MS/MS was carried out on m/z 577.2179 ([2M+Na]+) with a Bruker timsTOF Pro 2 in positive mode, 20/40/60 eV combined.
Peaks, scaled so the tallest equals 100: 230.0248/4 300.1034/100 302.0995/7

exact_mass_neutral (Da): 277.1136. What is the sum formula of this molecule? C15H19NO2S. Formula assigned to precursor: C30H38N2NaO4S2+. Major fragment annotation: 300.1034 C15H19NNaO2S+; 230.0248 C10H9NNaO2S+. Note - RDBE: 7. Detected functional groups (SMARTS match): sulfonamide, benzene ring. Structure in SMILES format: CCC(C)(C)NS(=O)(=O)c1ccc2ccccc2c1.
